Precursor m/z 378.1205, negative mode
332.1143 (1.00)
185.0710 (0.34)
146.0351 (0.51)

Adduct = [M+HCOO]-
Formula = C18H15N5O2
Precursor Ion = C19H16N5O4-
Fragments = 332.1143 C18H14N5O2-
Neutral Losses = CH2O2 (formic acid from the adduct) to 332.1143
Groups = amide, benzene ring, indole
Smiles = O=C(NCCn1nnc2ccccc2c1=O)c1c[nH]c2ccccc12
Instrument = Orbitrap ID-X
Collision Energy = NCE 20%
